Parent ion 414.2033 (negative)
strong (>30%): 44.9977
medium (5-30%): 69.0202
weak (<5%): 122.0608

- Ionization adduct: [M+HCOO]-
- Possible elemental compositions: C21H27N3O3 (-0.4 ppm), C13H29ClFN7O2 (-1.2 ppm), C16H27F4N3O2 (+3.1 ppm), C18H34ClF2NS (-4.8 ppm), C19H32NO4P (-4.9 ppm); 21 CHNOPSFCl formulas within 5 ppm
- Proposed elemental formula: C21H27N3O3
- Major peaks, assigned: 122.0608 C7H8NO-
- Top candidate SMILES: O=C(NCc1noc2c1CCCC2)N1CCOC(CCc2ccccc2)C1
- Putative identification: 2-(2-phenylethyl)-N-[(4,5,6,7-tetrahydro-1,2-benzoxazol-3-yl)methyl]morpholine-4-carboxamide
- Instrument: Orbitrap ID-X
- Which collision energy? stepped or merged NCE 15/20/60
